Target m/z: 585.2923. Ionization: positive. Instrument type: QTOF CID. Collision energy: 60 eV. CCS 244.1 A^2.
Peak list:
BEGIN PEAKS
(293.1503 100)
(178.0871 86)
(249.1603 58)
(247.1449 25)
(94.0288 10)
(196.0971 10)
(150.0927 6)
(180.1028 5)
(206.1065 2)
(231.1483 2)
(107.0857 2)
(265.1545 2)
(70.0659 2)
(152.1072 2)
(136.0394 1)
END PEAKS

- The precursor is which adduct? [2M+H]+
- Elemental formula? C15H20N2O4
- Sum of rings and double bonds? 7
- Predicted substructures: carboxylic acid, amide, pyridine, pyrrolidine
- Output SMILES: CC(C)Cc1cc(C(=O)N2CCCC2C(=O)O)cc(O)n1
- Name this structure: (2S)-1-[2-hydroxy-6-(2-methylpropyl)pyridine-4-carbonyl]pyrrolidine-2-carboxylic acid
